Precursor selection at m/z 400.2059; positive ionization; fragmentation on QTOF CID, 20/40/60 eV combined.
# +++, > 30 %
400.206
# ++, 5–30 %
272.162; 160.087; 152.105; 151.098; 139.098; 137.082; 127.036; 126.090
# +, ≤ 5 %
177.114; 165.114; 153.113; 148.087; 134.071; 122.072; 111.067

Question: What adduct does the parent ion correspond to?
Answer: [M+H]+
Question: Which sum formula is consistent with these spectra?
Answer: C20H23F2N7
Question: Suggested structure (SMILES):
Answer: CN(Cc1ccc(F)c(F)c1)c1nnc(C2CCN(c3ncccn3)CC2)n1C
